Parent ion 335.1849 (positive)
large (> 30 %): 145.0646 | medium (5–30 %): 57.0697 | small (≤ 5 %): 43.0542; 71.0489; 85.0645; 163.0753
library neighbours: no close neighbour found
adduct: [M+H]+
formula: C19H26O5
fragments: 163.0753 C10H11O2+; 145.0646 C10H9O+; 85.0645 C5H9O+; 71.0489 C4H7O+; 57.0697 C4H9+
smiles: c1c(C)ccc(C2(COC(=O)C(C)C)CO2)c1OC(=O)C(C)CC
instrument: Orbitrap ID-X
collision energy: NCE 20%
